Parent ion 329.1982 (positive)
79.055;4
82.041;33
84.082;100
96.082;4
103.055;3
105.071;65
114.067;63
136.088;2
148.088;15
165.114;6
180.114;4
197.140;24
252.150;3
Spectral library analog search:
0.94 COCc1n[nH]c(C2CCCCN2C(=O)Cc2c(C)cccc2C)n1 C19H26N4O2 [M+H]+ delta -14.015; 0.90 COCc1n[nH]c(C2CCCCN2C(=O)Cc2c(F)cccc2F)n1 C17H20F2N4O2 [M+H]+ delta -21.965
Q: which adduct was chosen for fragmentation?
[M+H]+
Candidate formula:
C18H24N4O2
Chemical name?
1-{2-[3-(methoxymethyl)-1H-1,2,4-triazol-5-yl]piperidin-1-yl}-2-(2-methylphenyl)ethan-1-one
SMILES:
COCc1n[nH]c(C2CCCCN2C(=O)Cc2ccccc2C)n1
Instrument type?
Bruker timsTOF Pro 2
Collision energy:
40 eV
CCS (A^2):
179.9
